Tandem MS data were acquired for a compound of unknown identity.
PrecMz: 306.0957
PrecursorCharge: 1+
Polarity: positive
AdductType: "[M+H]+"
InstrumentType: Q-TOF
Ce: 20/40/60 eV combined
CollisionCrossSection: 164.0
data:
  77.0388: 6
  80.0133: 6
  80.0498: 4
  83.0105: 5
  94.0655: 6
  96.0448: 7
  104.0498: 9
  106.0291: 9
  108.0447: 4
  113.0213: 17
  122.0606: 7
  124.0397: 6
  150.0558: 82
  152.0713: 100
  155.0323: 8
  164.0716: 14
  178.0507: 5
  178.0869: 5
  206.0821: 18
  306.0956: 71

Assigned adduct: [M+H]+. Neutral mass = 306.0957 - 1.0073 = 305.0884 Da.
Mass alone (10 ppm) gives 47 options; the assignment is C13H14F3NO4, error +3.1 ppm, RDBE 6.
Proposed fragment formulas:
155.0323 C5H6F3O2+, loss of C8H9NO2
124.0397 C6H6NO2+, loss of C7H9F3O2
122.0606 C7H8NO+, loss of C6H7F3O3
113.0213 C3H4F3O+, loss of C10H11NO3
106.0291 C6H4NO+, loss of C7H11F3O3
104.0498 C7H6N+, loss of C6H9F3O4
96.0448 C5H6NO+, loss of C8H9F3O3
94.0655 C6H8N+, loss of C7H7F3O4
80.0133 C4H2NO+, loss of C9H13F3O3
ID: O=C(CCOCC(F)(F)F)Nc1ccc2c(c1)OCCO2  FORMULA: C13H14F3NO4
